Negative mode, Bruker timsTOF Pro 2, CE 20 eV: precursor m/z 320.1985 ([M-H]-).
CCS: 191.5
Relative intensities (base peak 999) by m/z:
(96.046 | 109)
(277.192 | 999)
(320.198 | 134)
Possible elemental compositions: C17H27N3O3 (+1.7 ppm), C12H28ClN7O (+4.3 ppm), C15H24FN7 (-6.1 ppm), C17H27F4N (-6.8 ppm), C12H25F2N7O (-9.6 ppm); 15 CHNOPSFCl formulas within 10 ppm
Best-fit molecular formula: C17H27N3O3
What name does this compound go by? 4-cyclohexyl-N-[(1-ethyl-2,4-dioxo-1,2,3,4-tetrahydropyrimidin-5-yl)methyl]butanamide
SMILES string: CCn1cc(CNC(=O)CCCC2CCCCC2)c(=O)[nH]c1=O
